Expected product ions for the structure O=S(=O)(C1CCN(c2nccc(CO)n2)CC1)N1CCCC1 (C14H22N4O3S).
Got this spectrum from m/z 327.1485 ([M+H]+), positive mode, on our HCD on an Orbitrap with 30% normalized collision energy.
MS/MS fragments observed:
s [over 30%]: m/z 138.066 [C6H8N3O+], 192.113 [C10H14N3O+]
m [5 to 30%]: m/z 174.103 [C10H12N3+], 256.075 [C10H14N3O3S+]
